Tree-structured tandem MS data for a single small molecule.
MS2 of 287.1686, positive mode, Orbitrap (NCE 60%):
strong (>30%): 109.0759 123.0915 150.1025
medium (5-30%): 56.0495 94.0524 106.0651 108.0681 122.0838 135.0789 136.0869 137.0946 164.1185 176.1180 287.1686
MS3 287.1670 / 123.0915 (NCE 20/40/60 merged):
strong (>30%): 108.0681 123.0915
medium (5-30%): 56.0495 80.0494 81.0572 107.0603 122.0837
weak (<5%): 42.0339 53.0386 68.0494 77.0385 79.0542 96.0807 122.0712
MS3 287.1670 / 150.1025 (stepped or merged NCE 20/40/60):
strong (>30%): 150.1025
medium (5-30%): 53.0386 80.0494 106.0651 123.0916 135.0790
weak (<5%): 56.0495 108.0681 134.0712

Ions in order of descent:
C13H21F2N4O+, minus C5H9F2NO gives C8H12N3+
ADDUCT: [M+H]+
FORMULA: C13H20F2N4O
SMILES: CCc1cc(N2CCN(CC(F)(F)CO)CC2)ncn1
